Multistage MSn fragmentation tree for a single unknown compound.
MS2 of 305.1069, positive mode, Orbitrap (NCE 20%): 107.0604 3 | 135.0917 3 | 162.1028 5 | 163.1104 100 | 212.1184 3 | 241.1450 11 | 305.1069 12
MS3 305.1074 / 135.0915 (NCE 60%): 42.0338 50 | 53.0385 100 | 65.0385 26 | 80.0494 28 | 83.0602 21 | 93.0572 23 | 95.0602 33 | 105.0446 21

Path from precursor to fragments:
C14H17N4O2S+, minus C6H6N2O2S gives C8H11N2+
Adduct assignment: [M+H]+
Formula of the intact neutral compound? C14H16N4O2S
Connectivity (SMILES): C1(c2cnn(C)c2)=CCCN(S(=O)(=O)c2ccccn2)C1
